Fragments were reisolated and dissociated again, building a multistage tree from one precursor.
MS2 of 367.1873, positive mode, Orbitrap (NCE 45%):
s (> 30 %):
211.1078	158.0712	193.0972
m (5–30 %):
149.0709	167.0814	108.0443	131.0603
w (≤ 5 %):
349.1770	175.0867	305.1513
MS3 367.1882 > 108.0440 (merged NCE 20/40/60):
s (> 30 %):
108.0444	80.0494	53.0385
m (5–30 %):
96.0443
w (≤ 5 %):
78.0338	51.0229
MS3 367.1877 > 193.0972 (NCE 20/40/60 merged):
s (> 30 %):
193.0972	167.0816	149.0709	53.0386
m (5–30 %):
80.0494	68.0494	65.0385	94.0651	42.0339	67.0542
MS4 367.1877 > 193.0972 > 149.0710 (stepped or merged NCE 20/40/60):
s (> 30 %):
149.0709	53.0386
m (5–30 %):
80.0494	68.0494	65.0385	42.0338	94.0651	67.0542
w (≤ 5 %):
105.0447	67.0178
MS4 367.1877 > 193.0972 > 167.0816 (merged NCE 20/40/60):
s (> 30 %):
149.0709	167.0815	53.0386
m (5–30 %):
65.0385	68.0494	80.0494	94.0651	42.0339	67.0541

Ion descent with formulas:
C19H23N6O2+ -(C13H17N5O)-> C6H6NO+
C19H23N6O2+ -(C9H10N4)-> C10H13N2O2+ -(C2H4O)-> C8H9N2O+
C19H23N6O2+ -(C9H10N4)-> C10H13N2O2+ -(C2H2)-> C8H11N2O2+
Ionized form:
[M+H]+
Which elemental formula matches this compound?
C19H22N6O2
Structure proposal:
CC1Cc2c(C(=O)NCc3cccnc3-n3ccnc3)nn(C)c2C(C)O1
